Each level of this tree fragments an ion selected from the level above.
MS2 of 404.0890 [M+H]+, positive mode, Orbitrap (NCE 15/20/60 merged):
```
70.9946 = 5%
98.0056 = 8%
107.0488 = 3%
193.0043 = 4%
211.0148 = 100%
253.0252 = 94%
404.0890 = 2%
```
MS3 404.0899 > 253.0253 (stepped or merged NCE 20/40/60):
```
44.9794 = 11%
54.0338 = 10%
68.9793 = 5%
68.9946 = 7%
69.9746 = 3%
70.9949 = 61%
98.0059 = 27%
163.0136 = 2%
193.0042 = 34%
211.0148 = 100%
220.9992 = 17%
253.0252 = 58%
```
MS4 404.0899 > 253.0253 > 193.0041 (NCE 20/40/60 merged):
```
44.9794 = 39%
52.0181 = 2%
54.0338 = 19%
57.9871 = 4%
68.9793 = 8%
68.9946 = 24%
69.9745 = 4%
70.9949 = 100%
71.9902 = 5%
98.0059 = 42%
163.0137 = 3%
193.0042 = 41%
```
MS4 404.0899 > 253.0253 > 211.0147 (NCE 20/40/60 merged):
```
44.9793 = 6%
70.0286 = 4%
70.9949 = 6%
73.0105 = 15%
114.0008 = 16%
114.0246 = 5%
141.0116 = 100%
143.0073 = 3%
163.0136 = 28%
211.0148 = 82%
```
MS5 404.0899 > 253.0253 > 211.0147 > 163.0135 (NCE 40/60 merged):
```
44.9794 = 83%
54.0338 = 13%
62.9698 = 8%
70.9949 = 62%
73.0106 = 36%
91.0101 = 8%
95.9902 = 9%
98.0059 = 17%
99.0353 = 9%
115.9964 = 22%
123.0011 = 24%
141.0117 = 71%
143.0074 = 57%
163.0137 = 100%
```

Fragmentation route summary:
C16H17F3N3O4S+ -(C8H9NO2)-> C8H8F3N2O2S+ -(C2H4O2)-> C6H4F3N2S+
C16H17F3N3O4S+ -(C8H9NO2)-> C8H8F3N2O2S+ -(C2H2O)-> C6H6F3N2OS+
Assigned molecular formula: C16H16F3N3O4S
What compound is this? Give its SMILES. COC(=O)C(NC(=O)COc1ccccc1)(Nc1nc(C)cs1)C(F)(F)F
